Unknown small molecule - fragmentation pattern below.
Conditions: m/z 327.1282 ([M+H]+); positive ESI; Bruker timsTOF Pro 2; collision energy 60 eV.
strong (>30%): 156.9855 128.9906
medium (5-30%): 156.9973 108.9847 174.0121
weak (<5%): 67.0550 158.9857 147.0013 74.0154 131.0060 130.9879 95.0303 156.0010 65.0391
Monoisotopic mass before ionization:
326.1197
Assign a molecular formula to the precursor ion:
C16H21ClFN2O2+
Annotated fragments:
174.0121 C7H6ClFNO+; 156.9855 C7H3ClFO+; 128.9906 C6H3ClF+; 67.0550 C5H7+
m/z 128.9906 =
C6H3ClF+
Proposed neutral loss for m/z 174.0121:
C9H15NO
Write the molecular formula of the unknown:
C16H20ClFN2O2
RDBE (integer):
7
Present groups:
amide, alcohol, tertiary amine, benzene ring, pyrrolidine, aryl fluoride, aryl chloride
Inferred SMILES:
O=C(NC1CCCC1N1CCC(O)C1)c1ccc(F)c(Cl)c1
